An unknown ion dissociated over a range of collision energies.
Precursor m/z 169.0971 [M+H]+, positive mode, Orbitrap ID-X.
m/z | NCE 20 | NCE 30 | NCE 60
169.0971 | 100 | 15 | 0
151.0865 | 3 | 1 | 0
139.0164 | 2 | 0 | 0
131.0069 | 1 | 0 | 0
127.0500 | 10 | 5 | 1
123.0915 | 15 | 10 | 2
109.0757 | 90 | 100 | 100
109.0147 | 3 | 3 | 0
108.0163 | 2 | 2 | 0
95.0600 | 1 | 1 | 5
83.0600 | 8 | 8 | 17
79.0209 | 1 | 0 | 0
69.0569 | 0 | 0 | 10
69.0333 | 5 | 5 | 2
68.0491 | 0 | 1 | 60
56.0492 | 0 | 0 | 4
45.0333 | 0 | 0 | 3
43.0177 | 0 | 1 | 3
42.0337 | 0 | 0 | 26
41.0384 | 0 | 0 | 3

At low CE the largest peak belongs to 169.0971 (C8H13N2O2+); by high CE, 109.0757 (C6H9N2+) is largest.
Formula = C8H12N2O2
Smiles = Cc1n[nH]c(C)c1CCC(=O)O
